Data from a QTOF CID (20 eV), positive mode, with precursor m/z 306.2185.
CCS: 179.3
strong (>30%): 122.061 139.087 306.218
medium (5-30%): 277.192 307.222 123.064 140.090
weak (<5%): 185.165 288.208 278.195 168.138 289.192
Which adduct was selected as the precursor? [M+H]+
What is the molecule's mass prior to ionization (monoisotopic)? 305.2103
What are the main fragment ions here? 288.208 C17H26N3O+, 277.192 C16H25N2O2+, 185.165 C10H21N2O+, 139.087 C7H11N2O+, 122.061 C7H8NO+
Suggest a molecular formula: C17H27N3O2
Double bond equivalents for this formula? 6
What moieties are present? amide; primary amine; pyridine
Any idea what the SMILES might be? Cc1c[nH]c(=O)c(CNC(=O)C(CN)C2CCCCCC2)c1
Compound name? 3-amino-2-cycloheptyl-N-[(5-methyl-2-oxo-1,2-dihydropyridin-3-yl)methyl]propanamide
